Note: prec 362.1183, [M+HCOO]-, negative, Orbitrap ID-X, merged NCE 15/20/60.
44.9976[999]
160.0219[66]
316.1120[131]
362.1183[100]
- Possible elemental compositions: C11H22F2NO5P (-0.8 ppm), C16H19N3O2S (+0.9 ppm), C13H20FN3O3S (-2.7 ppm), C14H21FNO4P (+2.8 ppm); 24 CHNOPSFCl formulas within 5 ppm
- State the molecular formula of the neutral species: C16H19N3O2S
- Parent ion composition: C17H20N3O4S-
- For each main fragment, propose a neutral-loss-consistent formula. 316.1120 C16H18N3O2S-, 160.0219 C9H6NS-
- Predicted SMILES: O=C(NCc1ccnc(-c2cccs2)c1)NC1CCOCC1
